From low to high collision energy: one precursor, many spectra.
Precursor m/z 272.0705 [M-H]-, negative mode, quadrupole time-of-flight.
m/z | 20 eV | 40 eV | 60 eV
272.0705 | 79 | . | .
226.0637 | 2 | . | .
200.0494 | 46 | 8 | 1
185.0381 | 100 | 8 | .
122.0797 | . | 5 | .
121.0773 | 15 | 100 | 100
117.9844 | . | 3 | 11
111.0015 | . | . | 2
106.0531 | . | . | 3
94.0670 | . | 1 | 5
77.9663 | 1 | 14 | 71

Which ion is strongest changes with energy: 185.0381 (C7H9N2O2S-) at the low end, 121.0773 (C7H9N2-) at the high end.
1. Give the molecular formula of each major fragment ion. 200.0494 C7H10N3O2S-, 185.0381 C7H9N2O2S-, 121.0773 C7H9N2-, 77.9663 NO2S-
2. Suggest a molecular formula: C10H15N3O4S
3. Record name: (2R)-2-[1-(cyclopropylmethyl)-1H-pyrazole-4-sulfonamido]propanoic acid
4. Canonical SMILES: CC(NS(=O)(=O)c1cnn(CC2CC2)c1)C(=O)O
